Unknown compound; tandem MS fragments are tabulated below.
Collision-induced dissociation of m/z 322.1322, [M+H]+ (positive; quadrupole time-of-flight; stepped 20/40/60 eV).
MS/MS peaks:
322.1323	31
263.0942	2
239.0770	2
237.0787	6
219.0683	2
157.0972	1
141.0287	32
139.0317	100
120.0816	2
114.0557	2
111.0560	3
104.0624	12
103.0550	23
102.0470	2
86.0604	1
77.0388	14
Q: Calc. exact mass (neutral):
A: 321.1244
Q: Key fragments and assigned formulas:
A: 139.0317 C8H8Cl+; 111.0560 C5H7N2O+; 104.0624 C8H8+; 103.0550 C8H7+; 77.0388 C6H5+
Q: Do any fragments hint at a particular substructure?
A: 77.0388 = phenyl
Q: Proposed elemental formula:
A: C16H20ClN3O2
Q: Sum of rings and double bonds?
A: 8
Q: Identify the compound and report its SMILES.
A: Cc1cc(Cl)cc(CNC2COCC2Oc2cnn(C)c2)c1
